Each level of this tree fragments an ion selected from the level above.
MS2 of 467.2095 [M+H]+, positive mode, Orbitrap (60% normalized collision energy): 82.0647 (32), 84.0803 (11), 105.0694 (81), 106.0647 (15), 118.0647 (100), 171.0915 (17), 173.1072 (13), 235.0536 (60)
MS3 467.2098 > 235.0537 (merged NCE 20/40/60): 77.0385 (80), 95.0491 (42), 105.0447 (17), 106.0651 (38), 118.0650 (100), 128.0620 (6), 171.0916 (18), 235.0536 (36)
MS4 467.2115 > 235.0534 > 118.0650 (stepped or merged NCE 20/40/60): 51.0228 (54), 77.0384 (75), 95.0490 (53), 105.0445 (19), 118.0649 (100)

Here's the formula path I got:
C25H31N4O3S+ -(C14H20N2O)-> C11H11N2O2S+ -(C3H3NO2S)-> C8H8N+
Formula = C25H30N4O3S
Smiles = Cc1nn(-c2ccccc2)c(C)c1S(=O)(=O)N1CCC(C(=O)NCCc2ccccc2)CC1
